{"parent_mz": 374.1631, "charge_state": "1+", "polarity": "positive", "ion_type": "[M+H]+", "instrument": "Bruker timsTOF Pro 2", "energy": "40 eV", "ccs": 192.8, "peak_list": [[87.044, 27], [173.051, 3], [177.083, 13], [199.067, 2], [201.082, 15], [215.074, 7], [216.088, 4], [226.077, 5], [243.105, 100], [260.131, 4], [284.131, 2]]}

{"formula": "C18H20FN5O3", "smiles": "C(CCc1nn(-c2ccc(F)cc2)c(N)c1C#N)NC(=O)C1COCCO1"}
